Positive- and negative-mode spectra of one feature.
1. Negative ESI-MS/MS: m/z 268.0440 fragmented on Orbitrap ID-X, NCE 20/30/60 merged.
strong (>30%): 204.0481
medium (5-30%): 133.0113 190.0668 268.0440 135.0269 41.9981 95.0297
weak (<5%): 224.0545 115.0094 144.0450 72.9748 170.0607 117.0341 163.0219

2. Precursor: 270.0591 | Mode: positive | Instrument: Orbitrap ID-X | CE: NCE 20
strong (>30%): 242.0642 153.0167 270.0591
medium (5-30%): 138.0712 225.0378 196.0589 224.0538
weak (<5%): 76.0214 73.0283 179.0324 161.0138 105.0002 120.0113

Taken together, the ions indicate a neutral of 269.0513 from 268.0440 as [M-H]-, 269.0518 from 270.0591 as [M+H]+.
Composition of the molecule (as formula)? C12H12FNO3S. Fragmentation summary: from the [M-H]- precursor, 204.0481 C11H10NOS-; 190.0668 C11H9FNO-; 135.0269 C8H7S-; 133.0113 C8H5S-; 41.9981 CNO-. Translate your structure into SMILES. O=C(O)C1CSC(Cc2ccccc2F)C(=O)N1.
